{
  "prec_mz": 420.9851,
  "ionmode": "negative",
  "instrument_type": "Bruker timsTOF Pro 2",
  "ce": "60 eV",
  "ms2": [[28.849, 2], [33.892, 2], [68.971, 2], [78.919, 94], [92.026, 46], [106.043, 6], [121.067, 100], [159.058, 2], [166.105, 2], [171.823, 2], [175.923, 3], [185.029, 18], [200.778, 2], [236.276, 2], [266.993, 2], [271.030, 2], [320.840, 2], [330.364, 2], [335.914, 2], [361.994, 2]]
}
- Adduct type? [M-H]-
- Which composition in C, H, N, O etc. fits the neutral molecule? C17H15BrN2O4S
- Informative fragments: 78.919 = bromide
- Annotation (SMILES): CCOc1cccc(S(=O)(=O)Nc2noc(-c3ccccc3)c2Br)c1
